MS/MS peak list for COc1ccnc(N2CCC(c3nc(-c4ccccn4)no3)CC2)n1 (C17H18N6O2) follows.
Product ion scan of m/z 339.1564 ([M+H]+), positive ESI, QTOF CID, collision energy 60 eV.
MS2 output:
high [>30%]: 138.0668 [C6H8N3O+],109.0401 [C5H5N2O+] | mid [5-30%]: 190.0980 [C10H12N3O+],176.0821 [C9H10N3O+],164.0824 [C8H10N3O+],150.0669 [C7H8N3O+],121.0763 [C7H9N2+],120.0565 [C6H6N3+],108.0447 [C6H6NO+],105.0451 [C6H5N2+],95.0608 [C5H7N2+],82.0295,81.0457 [C4H5N2+],78.0346 [C5H4N+],69.0457 [C3H5N2+] | low [<5%]: 148.0519 [C7H6N3O+]
